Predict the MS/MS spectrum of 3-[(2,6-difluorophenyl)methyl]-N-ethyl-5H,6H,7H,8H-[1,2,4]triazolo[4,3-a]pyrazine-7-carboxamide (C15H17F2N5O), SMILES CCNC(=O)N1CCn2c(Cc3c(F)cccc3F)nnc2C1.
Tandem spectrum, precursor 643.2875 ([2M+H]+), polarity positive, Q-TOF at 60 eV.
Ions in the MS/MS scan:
Peak	m/z	RA	Annotation
1	208.068	25	C10H8F2N3+
2	249.095	5	C12H11F2N4+
3	322.148	100	C15H18F2N5O+
CCS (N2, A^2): 245.2
